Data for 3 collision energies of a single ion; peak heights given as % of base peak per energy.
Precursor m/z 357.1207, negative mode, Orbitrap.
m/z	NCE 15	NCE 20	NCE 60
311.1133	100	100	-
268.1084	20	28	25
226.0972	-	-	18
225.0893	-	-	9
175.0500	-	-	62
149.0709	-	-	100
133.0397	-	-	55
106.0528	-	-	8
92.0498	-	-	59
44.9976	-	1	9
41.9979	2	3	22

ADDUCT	[M+HCOO]-
FRAGMENTS	268.1084 C15H14N3O2-, 226.0972 C13H12N3O-, 175.0500 C9H7N2O2-, 149.0709 C8H9N2O-, 133.0397 C7H5N2O-, 92.0498 C6H6N-, 41.9979 CNO-
FORMULA	C16H16N4O3
SMILES	CC(=O)Nc1ccc(NC(=O)c2ccc(NC(N)=O)cc2)cc1
